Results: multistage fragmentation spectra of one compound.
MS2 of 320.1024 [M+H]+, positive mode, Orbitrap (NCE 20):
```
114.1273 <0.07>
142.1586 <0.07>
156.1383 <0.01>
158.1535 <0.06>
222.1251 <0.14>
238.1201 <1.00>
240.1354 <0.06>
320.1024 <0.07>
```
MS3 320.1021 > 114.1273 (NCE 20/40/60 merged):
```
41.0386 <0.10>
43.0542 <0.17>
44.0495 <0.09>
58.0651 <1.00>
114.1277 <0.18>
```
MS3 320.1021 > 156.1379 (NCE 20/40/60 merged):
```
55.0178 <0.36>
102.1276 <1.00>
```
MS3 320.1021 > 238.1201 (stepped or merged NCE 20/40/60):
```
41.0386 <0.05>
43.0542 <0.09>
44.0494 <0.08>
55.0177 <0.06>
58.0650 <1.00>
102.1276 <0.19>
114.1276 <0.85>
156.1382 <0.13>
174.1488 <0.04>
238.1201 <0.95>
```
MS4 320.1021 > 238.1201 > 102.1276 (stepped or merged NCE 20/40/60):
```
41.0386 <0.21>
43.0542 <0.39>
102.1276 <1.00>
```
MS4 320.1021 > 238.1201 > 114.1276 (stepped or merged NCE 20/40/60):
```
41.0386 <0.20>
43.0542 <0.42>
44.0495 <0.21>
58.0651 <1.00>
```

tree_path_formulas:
C9H24NO7P2+ -(C2H8O7P2)-> C7H16N+
C9H24NO7P2+ -(H6O6P2)-> C9H18NO+
C9H24NO7P2+ -(H3O3P)-> C9H21NO4P+ -(C3H5O4P)-> C6H16N+
C9H24NO7P2+ -(H3O3P)-> C9H21NO4P+ -(C2H5O4P)-> C7H16N+
Empirical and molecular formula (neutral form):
C9H23NO7P2
Classification:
Bisphosphonates
Proper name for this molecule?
Ibandronic Acid
Proposed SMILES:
CCCCCN(C)CCC(O)(P(=O)(O)O)P(=O)(O)O
